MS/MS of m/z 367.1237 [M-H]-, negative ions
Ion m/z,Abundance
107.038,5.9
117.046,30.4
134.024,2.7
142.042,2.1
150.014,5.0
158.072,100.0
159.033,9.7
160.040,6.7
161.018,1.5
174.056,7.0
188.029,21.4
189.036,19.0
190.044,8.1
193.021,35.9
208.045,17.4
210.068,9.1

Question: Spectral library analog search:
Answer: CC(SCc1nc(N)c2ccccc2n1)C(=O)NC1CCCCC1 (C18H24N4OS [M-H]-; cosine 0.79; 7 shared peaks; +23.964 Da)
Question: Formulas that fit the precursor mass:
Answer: C20H26Cl2O2 (0.0 ppm), C19H20N4O2S (+0.8 ppm), C12H20N10S2 (-1.1 ppm); 104 CHNOPSFCl formulas within 10 ppm
Question: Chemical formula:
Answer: C19H20N4O2S
Question: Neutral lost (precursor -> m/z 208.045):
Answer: C9H9N3
Question: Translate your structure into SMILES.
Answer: COc1ccc(NC(=O)C(C)SCc2nc(N)c3ccccc3n2)cc1
Question: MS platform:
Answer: Bruker timsTOF Pro 2
Question: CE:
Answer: 40 eV
Question: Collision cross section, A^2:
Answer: 191.8
